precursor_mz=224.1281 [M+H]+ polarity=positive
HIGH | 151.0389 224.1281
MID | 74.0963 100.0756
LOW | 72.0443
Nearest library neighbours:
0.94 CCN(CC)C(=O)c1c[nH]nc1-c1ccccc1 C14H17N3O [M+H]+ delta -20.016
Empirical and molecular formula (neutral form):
C12H17NO3
Peak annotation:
151.0389 C8H7O3+, 100.0756 C5H10NO+, 74.0963 C4H12N+
So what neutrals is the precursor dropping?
C4H11N (diethylamine) to 151.0389
Degree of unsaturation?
5
SMILES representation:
CCN(CC)C(=O)c1ccc(O)c(OC)c1
Annotated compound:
Ethamivan
Instrument:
Orbitrap ID-X
Which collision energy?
20% (normalized)
